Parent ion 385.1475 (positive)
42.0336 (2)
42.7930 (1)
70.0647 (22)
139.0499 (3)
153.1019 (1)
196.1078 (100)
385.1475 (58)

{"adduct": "[M+H]+", "neutral_mass": "384.1409", "candidate_formulas": "C14H26ClFN4O3S (+1.1 ppm), C17H19F3N4O3 (-1.8 ppm), C12H22F2N6O4S (+2.8 ppm); 64 CHNOPSFCl formulas within 5 ppm", "formula": "C17H19F3N4O3", "fragments": "196.1078 C9H14N3O2+, 139.0499 C6H7N2O2+, 70.0647 C4H8N+", "groups": "amide; imide; tertiary amine; urea; benzene ring; piperidine; trifluoromethyl", "smiles": "CN1C(=O)NC2(CCN(CC(=O)Nc3ccccc3C(F)(F)F)CC2)C1=O", "instrument": "Orbitrap ID-X", "collision_energy": "merged NCE 20/30/45/60"}
